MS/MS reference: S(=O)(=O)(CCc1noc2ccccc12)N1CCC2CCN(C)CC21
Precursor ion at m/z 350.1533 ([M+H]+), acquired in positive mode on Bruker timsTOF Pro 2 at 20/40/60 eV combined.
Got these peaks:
Dominant (> 30 %): 146.0604 [C9H8NO+], 350.1539 [C17H24N3O3S+]
Intermediate (5–30 %): 96.0812 [C6H10N+], 108.0812 [C7H10N+], 122.0967 [C8H12N+], 123.1043 [C8H13N+], 139.1233 [C8H15N2+], 141.1389 [C8H17N2+], 187.0903 [C8H15N2OS+], 210.0223 [C9H8NO3S+]
Minor (≤ 5 %): 110.0967 [C7H12N+], 137.1076 [C8H13N2+]
Collision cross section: 173.4
